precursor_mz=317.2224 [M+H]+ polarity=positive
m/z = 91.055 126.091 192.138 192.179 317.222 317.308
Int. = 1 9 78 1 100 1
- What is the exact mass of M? 316.2151
- Which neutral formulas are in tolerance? C19H28N2O2 (+0.1 ppm), C12H28N8S (-2.0 ppm), C14H29ClN6 (+2.8 ppm); 6 CHNOPSFCl formulas within 5 ppm
- Predicted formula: C19H28N2O2
- Fragmentation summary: 192.138 C12H18NO+; 126.091 C7H12NO+
- Compound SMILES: O=C(CCC1CCNC1)N1CCC(COCc2ccccc2)C1
- Instrument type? Orbitrap ID-X
- Collision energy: NCE 15%
